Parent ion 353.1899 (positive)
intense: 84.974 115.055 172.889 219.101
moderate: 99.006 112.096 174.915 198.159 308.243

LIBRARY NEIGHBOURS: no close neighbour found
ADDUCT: [M+NH4]+
NEUTRAL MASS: 335.1555
FORMULA: C18H25NO3S
SMILES: CC(C)(C)S(=O)(=O)CC(=O)N(C1CC1)C1CCc2ccccc21
NAME: N-cyclopropyl-N-(2,3-dihydro-1H-inden-1-yl)-2-(2-methylpropane-2-sulfonyl)acetamide
INSTRUMENT: Bruker timsTOF Pro 2
COLLISION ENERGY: 40 eV
CCS: 258.5
